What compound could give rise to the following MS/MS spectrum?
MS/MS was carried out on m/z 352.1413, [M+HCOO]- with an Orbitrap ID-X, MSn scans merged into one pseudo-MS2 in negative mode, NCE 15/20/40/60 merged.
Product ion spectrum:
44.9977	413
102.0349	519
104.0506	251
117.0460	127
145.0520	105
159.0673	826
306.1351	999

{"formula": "C17H17N5O", "name": "N-(1-phenylethyl)-2-(5-phenyl-2H-tetraazol-2-yl)acetamide", "smiles": "CC(NC(=O)Cn1nnc(-c2ccccc2)n1)c1ccccc1"}
